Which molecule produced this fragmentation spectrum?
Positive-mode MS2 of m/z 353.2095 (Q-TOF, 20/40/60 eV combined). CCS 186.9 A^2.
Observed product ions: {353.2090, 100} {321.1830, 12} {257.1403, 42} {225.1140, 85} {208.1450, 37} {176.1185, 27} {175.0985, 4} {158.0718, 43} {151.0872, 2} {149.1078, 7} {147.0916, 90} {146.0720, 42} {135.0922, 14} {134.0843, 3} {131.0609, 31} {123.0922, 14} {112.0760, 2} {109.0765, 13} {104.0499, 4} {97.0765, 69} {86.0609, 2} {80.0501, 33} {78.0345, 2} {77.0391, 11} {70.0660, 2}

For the [M+H]+ case the neutral comes to 353.2095 - 1.0073 = 352.2022 Da.
How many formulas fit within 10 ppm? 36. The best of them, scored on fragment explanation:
C16H25FN6O2 -0.2 ppm, 75%
C17H29N4O2P -1.7 ppm, 61%
C19H24N6O +3.0 ppm, 84%
Formula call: C19H24N6O | +3.0 ppm | RDBE 11
The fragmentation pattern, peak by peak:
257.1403 C14H17N4O+, loss of C5H8N2
225.1140 C13H13N4+, loss of C6H12N2O
208.1450 C11H18N3O+, loss of C8H7N3
158.0718 C9H8N3+, loss of C10H17N3O
147.0916 C9H11N2+, loss of C10H14N4O
146.0720 C8H8N3+, loss of C11H17N3O
131.0609 C8H7N2+, loss of C11H18N4O
97.0765 C5H9N2+, loss of C14H16N4O
80.0501 C5H6N+, loss of C14H19N5O
Substructures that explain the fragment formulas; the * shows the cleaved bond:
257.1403 *C1CC(OC)CN1Cc1nncn1-c1ccccc1
225.1140 *C1CC(*)N(Cc2nncn2-c2ccccc2)C1
208.1450 *CN1CC(OC)CC1c1nc(C)c(C)[nH]1
158.0718 *Cc1nncn1-c1ccccc1
Output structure COC1CC(c2nc(C)c(C)[nH]2)N(Cc2nncn2-c2ccccc2)C1, formula C19H24N6O.
